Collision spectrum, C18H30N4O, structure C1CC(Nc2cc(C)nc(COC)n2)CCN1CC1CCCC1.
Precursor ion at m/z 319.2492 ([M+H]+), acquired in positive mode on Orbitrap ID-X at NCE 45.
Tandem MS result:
# mass,Rel. Int.,label
55.0540,0.10,C4H7+
56.0493,0.04,C3H6N+
70.0648,0.05,C4H8N+
83.0852,0.09,C6H11+
84.0804,0.22,C5H10N+
86.0961,0.03,C5H12N+
98.0961,0.79,C6H12N+
154.0972,0.06,C7H12N3O+
164.1431,0.12,C11H18N+
166.1588,1.00,C11H20N+
220.1444,0.09,C12H18N3O+
